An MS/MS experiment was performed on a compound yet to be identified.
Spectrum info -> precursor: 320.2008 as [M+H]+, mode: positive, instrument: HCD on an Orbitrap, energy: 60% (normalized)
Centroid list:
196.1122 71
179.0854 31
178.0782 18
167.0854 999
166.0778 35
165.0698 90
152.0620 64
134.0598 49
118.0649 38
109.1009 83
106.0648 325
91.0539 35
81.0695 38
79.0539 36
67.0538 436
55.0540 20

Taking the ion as [M+H]+, the neutral mass is 320.2008 - 1.0073 = 319.1935 Da.
Got 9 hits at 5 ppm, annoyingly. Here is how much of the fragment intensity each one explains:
C22H25NO -0.3 ppm, 100%
C12H23F2N7O +1.0 ppm, 92%
C17H25F4N +3.8 ppm, 41%
C19H26FNO2 -3.9 ppm, 46%
C15H22FN7 +4.5 ppm, 93%
Discriminating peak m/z 134.0598: C22H25NO explains as C8H8NO+; C15H22FN7 has no candidate.
With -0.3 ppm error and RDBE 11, C22H25NO fits the fragments better than the alternatives.
Interpreting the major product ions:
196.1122 C14H14N+, loss of C8H12O
167.0854 C13H11+, loss of C9H15NO
165.0698 C13H9+, loss of C9H17NO
134.0598 C8H8NO+, loss of C14H18
118.0649 C8H8N+, loss of C14H18O
109.1009 C8H13+, loss of C14H13NO
106.0648 C7H8N+, loss of C15H18O
81.0695 C6H9+, loss of C16H17NO
67.0538 C5H7+, loss of C17H19NO
Suggested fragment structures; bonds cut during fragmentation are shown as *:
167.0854 *C(c1ccccc1)c1ccccc1
165.0698 *C(c1ccccc1)c1ccccc1
109.1009 *CCC1=CCCCC1
81.0695 *C1=CCCCC1
Everything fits O=C(NCCC1=CCCCC1)C(c1ccccc1)c1ccccc1, a C22H25NO molecule.
